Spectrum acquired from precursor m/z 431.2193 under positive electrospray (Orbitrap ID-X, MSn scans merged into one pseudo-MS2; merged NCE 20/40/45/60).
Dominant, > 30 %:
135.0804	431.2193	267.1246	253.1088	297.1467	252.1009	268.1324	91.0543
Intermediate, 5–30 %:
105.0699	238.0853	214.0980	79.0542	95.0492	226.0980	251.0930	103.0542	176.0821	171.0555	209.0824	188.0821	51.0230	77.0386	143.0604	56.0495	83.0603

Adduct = [M+H]+
Formula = C24H26N6O2
Name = A beta 42-IN-2
Smiles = COc1ccc(C(C)Nc2nnc(-c3ccc(-n4cnc(C)c4)c(OC)n3)cc2C)cc1
